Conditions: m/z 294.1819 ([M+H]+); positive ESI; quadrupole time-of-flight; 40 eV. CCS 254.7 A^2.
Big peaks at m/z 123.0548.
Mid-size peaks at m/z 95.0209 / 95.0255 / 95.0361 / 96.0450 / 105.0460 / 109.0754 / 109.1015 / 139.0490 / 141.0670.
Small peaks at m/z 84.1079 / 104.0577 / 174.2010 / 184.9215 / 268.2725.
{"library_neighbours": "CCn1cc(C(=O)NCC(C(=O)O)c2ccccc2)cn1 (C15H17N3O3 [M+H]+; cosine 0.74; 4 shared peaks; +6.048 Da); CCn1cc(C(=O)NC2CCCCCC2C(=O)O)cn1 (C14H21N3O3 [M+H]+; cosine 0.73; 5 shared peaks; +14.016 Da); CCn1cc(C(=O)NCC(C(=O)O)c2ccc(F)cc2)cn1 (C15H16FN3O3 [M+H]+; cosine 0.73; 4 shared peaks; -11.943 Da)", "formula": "C15H23N3O3", "smiles": "CCn1cc(C(=O)NCC(C(=O)O)C2CCCCC2)cn1", "name": "2-cyclohexyl-3-[(1-ethyl-1H-pyrazol-4-yl)formamido]propanoic acid"}
